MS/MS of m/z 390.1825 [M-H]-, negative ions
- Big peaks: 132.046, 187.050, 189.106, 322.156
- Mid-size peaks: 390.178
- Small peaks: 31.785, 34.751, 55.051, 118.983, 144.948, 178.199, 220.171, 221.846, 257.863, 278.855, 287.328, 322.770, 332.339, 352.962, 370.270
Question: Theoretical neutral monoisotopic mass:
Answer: 391.1896
Question: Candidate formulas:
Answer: C23H25N3O3 (+0.5 ppm), C13H31F2N5O2S2 (+2.7 ppm), C12H25N9O6 (-7.7 ppm); 79 CHNOPSFCl formulas within 10 ppm
Question: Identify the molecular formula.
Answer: C23H25N3O3
Question: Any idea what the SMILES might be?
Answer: c1(C)ccc(C(=O)NCC(c2ccccc2)N(C)C)cc1NC(=O)c1ccco1
Question: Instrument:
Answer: Bruker timsTOF Pro 2
Question: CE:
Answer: 40 eV
Question: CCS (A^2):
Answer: 212.1
